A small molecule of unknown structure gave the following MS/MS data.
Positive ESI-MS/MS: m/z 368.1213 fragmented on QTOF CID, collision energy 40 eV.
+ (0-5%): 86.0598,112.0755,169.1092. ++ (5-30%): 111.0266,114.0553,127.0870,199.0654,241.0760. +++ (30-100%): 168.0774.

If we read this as [M+H]+, the neutral should be 368.1213 - 1.0073 = 367.1140 Da.
Elemental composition C15H21N5O2S2 (+1.0 ppm, RDBE 8), picked from 110 formulas within 10 ppm.
Annotated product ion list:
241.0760 C9H13N4O2S+, loss of C6H9NS
199.0654 C7H11N4OS+, loss of C8H11NOS
169.1092 C7H13N4O+, loss of C8H9NOS2
111.0266 C6H7S+, loss of C9H15N5O2S
Confirmed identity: 2-{[4-methyl-5-(morpholin-4-yl)-4H-1,2,4-triazol-3-yl]sulfanyl}-N-[2-(thiophen-2-yl)ethyl]acetamide, C15H21N5O2S2, Cn1c(SCC(=O)NCCc2cccs2)nnc1N1CCOCC1
